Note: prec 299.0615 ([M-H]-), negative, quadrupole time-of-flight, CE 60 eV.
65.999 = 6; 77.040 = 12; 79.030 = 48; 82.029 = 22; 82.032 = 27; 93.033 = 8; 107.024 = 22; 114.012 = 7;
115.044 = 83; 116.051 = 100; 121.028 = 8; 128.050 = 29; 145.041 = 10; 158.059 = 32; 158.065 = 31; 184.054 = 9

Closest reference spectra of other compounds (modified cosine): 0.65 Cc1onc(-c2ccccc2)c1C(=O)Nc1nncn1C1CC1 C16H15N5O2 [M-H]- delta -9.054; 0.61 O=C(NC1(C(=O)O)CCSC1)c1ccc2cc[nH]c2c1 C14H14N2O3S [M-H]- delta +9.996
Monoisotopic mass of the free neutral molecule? 300.0681
Give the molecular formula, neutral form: C14H12N4O2S
Major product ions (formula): 158.059 C10H8NO-; 116.051 C8H6N-; 115.044 C8H5N-; 114.012 C3H4N3S-; 107.024 C5H3N2O-; 82.029 C4H4NO-; 79.030 C4H3N2-; 77.040 C6H5-
Identify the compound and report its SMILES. o1nc(-c2ccccc2)c(C(=O)Nc2nnc(C)s2)c1C
